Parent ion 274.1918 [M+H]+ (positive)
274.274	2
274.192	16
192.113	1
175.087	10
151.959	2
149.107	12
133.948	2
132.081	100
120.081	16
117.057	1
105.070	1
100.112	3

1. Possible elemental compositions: C16H23N3O (+1.5 ppm), C13H24FN3O2 (-2.7 ppm), C14H28NO2P (-4.5 ppm)
2. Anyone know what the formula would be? C16H23N3O
3. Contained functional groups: secondary amine; urea; benzene ring
4. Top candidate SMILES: O=C(NCc1ccc2c(c1)CNC2)NC1CCCCC1
5. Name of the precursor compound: 1-cyclohexyl-3-[(2,3-dihydro-1H-isoindol-5-yl)methyl]urea
6. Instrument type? Orbitrap ID-X
7. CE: 30% (normalized)
